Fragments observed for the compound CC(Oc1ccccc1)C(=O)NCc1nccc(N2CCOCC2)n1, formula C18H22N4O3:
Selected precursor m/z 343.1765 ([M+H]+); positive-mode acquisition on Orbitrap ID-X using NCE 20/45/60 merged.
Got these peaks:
93.069 6 C7H9+
95.049 3 C6H7O+
121.064 13 C8H9O+
166.097 3 C8H12N3O+
179.105 5 C9H13N3O+
191.105 4 C10H13N3O+
192.113 6
193.108 60 C9H13N4O+
195.124 11 C9H15N4O+
205.108 2 C10H13N4O+
219.100 4 C11H13N3O2+
221.140 11 C11H17N4O+
232.132 5
249.135 4 C12H17N4O2+
250.143 10
343.176 100 C18H23N4O3+
